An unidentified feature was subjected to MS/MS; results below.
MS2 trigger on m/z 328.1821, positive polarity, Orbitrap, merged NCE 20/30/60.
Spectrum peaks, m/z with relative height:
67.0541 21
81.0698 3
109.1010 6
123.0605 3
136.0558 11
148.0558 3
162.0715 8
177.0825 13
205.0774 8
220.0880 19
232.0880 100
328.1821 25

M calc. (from [M+H]+): 328.1821 - 1.0073 = 327.1748 Da
We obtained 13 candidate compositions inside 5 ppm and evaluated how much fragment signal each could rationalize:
C19H22FN3O +0.4 ppm, 100%
C11H24ClF2N7 -0.5 ppm, 81%
C12H30N3O3PS +0.8 ppm, 76%
C9H20F3N9O +1.6 ppm, 91%
C19H22FN3O accounts for the largest share of fragment intensity and is selected (+0.4 ppm, RDBE 10).
Key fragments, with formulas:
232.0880 C12H11FN3O+, loss of C7H12
220.0880 C11H11FN3O+, loss of C8H12
205.0774 C11H10FN2O+, loss of C8H13N
177.0825 C10H10FN2+, loss of C9H13NO
109.1010 C8H13+, loss of C11H10FN3O
81.0698 C6H9+, loss of C13H14FN3O
67.0541 C5H7+, loss of C14H16FN3O
Fragment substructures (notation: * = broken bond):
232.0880 *CNc1nccn(-c2ccc(C)c(F)c2)c1=O
220.0880 *Nc1nccn(-c2ccc(C)c(F)c2)c1=O
205.0774 *c1nccn(-c2ccc(C)c(F)c2)c1=O
109.1010 *CCC1=CCCCC1
The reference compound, C1CC=C(CCNc2nccn(-c3ccc(C)c(F)c3)c2=O)CC1, has the formula C19H22FN3O.
